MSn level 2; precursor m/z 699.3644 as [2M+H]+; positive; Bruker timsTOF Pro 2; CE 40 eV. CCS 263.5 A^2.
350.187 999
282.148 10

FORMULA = C21H23N3O2
SMILES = C(c1cccc(C(=O)Nc2cc(C(C)(C)C)ccc2O)c1)n1ccnc1
NAME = N-(5-tert-butyl-2-hydroxyphenyl)-3-[(1H-imidazol-1-yl)methyl]benzamide
